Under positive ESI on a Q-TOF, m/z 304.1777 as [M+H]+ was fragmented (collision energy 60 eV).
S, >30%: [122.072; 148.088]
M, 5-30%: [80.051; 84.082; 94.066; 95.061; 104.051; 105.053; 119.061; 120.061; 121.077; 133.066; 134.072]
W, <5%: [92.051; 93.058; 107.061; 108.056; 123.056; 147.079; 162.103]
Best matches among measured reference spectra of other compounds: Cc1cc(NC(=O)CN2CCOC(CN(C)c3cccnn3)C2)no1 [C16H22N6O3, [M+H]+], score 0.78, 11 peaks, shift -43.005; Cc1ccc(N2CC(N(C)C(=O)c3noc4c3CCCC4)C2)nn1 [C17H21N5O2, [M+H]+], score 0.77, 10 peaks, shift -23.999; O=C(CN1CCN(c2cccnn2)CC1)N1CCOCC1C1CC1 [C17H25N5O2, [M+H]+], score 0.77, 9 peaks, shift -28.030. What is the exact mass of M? 303.1695. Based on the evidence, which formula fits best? C15H21N5O2. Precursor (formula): C15H22N5O2+. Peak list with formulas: 148.088 C8H10N3+, 134.072 C7H8N3+, 122.072 C6H8N3+, 121.077 C7H9N2+, 119.061 C7H7N2+, 94.066 C6H8N+, 84.082 C5H10N+, 80.051 C5H6N+. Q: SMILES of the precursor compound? Cc1c(-c2cc(CN3CCCNC(=O)C3C)on2)cnn1C.
